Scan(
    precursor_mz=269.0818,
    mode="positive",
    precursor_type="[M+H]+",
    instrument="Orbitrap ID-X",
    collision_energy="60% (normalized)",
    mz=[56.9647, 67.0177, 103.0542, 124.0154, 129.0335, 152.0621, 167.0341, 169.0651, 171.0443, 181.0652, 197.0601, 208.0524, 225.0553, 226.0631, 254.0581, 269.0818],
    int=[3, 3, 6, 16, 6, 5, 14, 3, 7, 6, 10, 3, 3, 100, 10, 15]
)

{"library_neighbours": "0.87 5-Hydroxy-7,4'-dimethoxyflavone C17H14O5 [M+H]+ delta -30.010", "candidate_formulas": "C11H15F3O2S (+0.1 ppm), C7H14FN4O4P (+3.2 ppm), C16H12O4 (+3.6 ppm), C10H14F2O6 (-4.9 ppm); 15 CHNOPSFCl formulas within 5 ppm", "formula": "C16H12O4", "neutral_losses": "CH3 (a methyl radical) to 254.0581", "class": "O-methylated flavonoids", "np_class": "Shikimates and Phenylpropanoids; Flavonoids; Flavones", "smiles": "c12c(O)cc(OC)cc1oc(-c1ccccc1)cc2=O", "name": "Tectochrysin", "reported_from": "Kaempferia parviflora, Alpinia oxyphylla, Boesenbergia rotunda, Uvaria rufa and others"}
